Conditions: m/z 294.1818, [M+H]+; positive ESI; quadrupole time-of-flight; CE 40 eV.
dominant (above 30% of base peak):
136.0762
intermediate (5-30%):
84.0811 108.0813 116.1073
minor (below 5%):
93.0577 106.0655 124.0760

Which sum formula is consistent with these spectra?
C15H23N3O3
Propose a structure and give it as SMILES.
C1CC1N(CCOC)C(=O)NCc1c(C)cc(C)[nH]c1=O
What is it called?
3-cyclopropyl-1-[(4,6-dimethyl-2-oxo-1,2-dihydropyridin-3-yl)methyl]-3-(2-methoxyethyl)urea
